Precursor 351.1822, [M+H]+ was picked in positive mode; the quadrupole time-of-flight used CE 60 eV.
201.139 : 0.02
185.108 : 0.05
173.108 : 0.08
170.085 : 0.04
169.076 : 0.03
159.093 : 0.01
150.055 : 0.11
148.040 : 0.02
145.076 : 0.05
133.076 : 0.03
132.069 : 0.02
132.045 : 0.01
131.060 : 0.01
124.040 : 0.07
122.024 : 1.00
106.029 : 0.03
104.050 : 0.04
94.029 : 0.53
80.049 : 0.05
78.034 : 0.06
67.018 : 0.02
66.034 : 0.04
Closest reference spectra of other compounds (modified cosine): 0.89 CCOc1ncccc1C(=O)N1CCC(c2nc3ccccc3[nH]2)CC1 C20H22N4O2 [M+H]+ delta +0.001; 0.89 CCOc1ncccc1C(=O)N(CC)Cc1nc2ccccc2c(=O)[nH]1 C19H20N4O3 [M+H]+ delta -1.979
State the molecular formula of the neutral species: C20H22N4O2
Fragment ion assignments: 173.108 C11H13N2+; 150.055 C8H8NO2+; 124.040 C6H6NO2+; 122.024 C6H4NO2+; 94.029 C5H4NO+
What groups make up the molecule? amide; benzene ring; pyridine; piperidine; imidazole
Structure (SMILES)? CCOc1ncccc1C(=O)N1CCCC(c2nc3ccccc3[nH]2)C1
Any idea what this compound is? 2-[1-(2-ethoxypyridine-3-carbonyl)piperidin-3-yl]-1H-1,3-benzodiazole
